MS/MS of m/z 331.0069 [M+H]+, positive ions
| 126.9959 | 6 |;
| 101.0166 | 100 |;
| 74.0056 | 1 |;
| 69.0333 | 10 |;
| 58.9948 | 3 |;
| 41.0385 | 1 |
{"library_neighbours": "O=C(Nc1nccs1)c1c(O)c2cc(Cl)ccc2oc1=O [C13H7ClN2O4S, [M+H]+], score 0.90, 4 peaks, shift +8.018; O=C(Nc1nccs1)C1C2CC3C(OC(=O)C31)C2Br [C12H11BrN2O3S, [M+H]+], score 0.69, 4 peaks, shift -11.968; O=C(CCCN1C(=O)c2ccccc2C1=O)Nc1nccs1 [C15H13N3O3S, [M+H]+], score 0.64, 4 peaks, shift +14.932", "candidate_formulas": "C13H12Cl2N2O2S (-0.1 ppm), C10H8FN4O4PS (+2.5 ppm), C15H5F2N2O3P (-2.9 ppm), C7H12ClF4N2O2PS (+4.4 ppm); 58 CHNOPSFCl formulas within 5 ppm", "formula": "C13H12Cl2N2O2S", "rdbe": "8", "smiles": "O=C(CCCOc1ccc(Cl)cc1Cl)Nc1nccs1", "instrument": "Orbitrap ID-X", "collision_energy": "NCE 60%"}
